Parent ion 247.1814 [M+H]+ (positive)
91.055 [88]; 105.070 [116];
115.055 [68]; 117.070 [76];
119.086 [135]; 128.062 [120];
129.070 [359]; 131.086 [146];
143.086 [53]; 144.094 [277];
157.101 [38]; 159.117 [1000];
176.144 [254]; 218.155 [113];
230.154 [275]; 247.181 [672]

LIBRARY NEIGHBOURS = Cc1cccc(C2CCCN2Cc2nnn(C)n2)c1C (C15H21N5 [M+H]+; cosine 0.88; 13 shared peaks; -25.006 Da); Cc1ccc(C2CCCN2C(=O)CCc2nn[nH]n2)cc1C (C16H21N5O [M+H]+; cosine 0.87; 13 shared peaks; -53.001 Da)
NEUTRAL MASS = 246.1732
FORMULA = C15H22N2O
FRAGMENTS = 159.117 C12H15+, 144.094 C11H12+, 129.070 C10H9+
DIAGNOSTIC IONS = 91.055 = benzyl/tropylium
RDBE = 6
SMILES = Cc1cccc(C2CCCN2C(=O)CCN)c1C
INSTRUMENT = Bruker timsTOF Pro 2
COLLISION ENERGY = 20/40/60 eV combined
